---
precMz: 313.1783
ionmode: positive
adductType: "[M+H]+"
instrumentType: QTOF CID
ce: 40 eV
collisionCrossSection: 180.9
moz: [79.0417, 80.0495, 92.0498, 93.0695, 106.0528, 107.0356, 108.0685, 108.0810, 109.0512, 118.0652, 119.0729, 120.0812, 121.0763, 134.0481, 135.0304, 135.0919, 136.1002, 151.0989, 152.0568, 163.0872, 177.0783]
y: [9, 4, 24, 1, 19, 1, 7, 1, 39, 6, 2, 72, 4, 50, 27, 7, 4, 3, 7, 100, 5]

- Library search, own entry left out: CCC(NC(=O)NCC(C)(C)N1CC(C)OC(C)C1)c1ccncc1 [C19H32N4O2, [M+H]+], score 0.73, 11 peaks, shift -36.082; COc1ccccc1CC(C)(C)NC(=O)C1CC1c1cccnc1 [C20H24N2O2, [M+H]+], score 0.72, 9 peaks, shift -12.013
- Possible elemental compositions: C13H21FN6O2 (+0.1 ppm), C15H24F4O2 (-0.7 ppm), C16H20N6O (+3.7 ppm), C18H26F2S (-4.2 ppm), C13H24N6OS (-7.1 ppm); 29 CHNOPSFCl formulas within 10 ppm
- What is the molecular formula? C16H20N6O
- Identify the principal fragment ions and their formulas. 163.0872 C9H11N2O+; 135.0304 C5H3N4O+; 134.0481 C5H4N5+; 120.0812 C8H10N+; 109.0512 C4H5N4+
- Give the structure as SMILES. C(C)C(NC(=O)Nc1nn(C(C)C)cc1C#N)c1ccncc1
